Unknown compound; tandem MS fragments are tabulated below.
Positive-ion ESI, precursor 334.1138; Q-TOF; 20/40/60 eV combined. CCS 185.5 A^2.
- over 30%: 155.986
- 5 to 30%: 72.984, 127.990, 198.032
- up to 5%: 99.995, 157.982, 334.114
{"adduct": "[M+H]+", "neutral_mass": "333.1056", "precursor_ion": "C14H19ClF2N3O2+", "fragments": "198.032 C9H9ClNO2+; 155.986 C6H3ClNO2+; 127.990 C5H3ClNO+; 99.995 C4H3ClN+", "formula": "C14H18ClF2N3O2", "rdbe": "6", "groups": "amide, secondary amine, pyridine, piperazine, aryl chloride", "smiles": "O=C(c1cnc(OC(C)C)c(Cl)c1)N1CCNCC1C(F)F", "name": "1-[5-chloro-6-(propan-2-yloxy)pyridine-3-carbonyl]-2-(difluoromethyl)piperazine"}
